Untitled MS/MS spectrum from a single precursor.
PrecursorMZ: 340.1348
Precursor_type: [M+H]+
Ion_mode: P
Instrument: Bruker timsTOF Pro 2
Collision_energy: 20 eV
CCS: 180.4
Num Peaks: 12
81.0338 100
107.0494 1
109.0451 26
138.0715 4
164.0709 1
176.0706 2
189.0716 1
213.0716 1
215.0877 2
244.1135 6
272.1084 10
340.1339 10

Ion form [M+H]+; neutral M computed as 340.1348 - 1.0073 = 339.1275.
Accurate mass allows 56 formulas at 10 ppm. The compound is C20H18FNO3 (+1.3 ppm, 12 rings plus double bonds).
Explained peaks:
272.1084 C16H15FNO2+, loss of C4H4O
244.1135 C15H15FNO+, loss of C5H4O2
138.0715 C8H9FN+, loss of C12H10O3
109.0451 C7H6F+, loss of C13H13NO3; fluorobenzyl
81.0338 C5H5O+, loss of C15H14FNO2
Structural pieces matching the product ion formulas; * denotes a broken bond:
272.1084 *CN(Cc1ccc(F)cc1)C(=O)COc1ccccc1
138.0715 *CN(*)Cc1ccc(F)cc1
109.0451 *Cc1ccc(F)cc1
81.0338 *Cc1ccco1
Compound: O=C(COc1ccccc1)N(Cc1ccc(F)cc1)Cc1ccco1; Formula: C20H18FNO3
